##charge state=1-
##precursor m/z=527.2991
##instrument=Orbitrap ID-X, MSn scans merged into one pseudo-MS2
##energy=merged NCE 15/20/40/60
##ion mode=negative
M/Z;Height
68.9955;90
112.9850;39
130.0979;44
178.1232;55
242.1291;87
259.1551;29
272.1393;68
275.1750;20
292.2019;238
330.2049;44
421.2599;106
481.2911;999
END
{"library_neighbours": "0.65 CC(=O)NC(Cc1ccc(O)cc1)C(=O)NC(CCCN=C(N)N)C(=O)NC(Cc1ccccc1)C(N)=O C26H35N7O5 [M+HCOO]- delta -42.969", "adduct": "[M+HCOO]-", "candidate_formulas": "C18H40ClFN10O2 (+0.1 ppm), C26H38N6O3 (+0.7 ppm), C18H39F5N6O3 (+1.1 ppm), C20H44Cl2N8O (-1.3 ppm); 50 CHNOPSFCl formulas within 5 ppm", "formula": "C26H38N6O3", "class": "Carboxylic acids and derivatives / Amino acids, peptides, and analogues", "groups": "amide, guanidine, benzene ring", "smiles": "NC(=O)C(Cc1ccccc1)NC(=O)C(CCCN=C(N)N)NC(=O)C12CC3CC(CC(C3)C1)C2"}
